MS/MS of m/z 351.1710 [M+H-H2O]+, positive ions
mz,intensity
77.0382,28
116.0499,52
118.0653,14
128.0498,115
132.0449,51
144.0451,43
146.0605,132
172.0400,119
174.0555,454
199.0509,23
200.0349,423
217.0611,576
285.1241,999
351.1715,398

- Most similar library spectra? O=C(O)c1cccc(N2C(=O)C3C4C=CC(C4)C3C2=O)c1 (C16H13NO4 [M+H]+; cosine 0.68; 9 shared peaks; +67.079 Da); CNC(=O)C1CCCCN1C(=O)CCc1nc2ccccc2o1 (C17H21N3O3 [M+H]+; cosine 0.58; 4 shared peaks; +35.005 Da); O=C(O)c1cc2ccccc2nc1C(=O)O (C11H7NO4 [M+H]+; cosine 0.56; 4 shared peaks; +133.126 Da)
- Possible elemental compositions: C14H24N8O2S (0.0 ppm), C21H24N2O4 (+1.8 ppm), C12H23F3N8S (+6.6 ppm); 69 CHNOPSFCl formulas within 10 ppm
- Empirical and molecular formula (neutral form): C21H24N2O4
- State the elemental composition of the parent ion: C21H23N2O3+
- Does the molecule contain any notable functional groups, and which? carboxylic acid, amide, benzene ring
- Any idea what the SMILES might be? O=C(NC1CCCC1)c1ccc(NC(=O)C2C3C=CC(C3)C2C(=O)O)cc1
- Instrument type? Bruker timsTOF Pro 2
- Energy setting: stepped 20/40/60 eV
- CCS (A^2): 193.7
